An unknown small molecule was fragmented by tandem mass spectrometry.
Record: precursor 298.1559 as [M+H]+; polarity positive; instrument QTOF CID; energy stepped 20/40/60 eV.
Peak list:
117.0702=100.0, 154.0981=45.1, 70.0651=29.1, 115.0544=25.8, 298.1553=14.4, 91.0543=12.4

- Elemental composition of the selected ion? C17H20N3O2+
- Formula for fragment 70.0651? C4H8N+
- Name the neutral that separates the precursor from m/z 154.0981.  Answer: C10H8O
- what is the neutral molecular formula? C17H19N3O2
- Groups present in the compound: amide; benzene ring; pyrrolidine
- SMILES: Cc1nc(C2CCCN2C(=O)C2CCc3ccccc32)no1
- What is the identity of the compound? 3-[1-(2,3-dihydro-1H-indene-1-carbonyl)pyrrolidin-2-yl]-5-methyl-1,2,4-oxadiazole
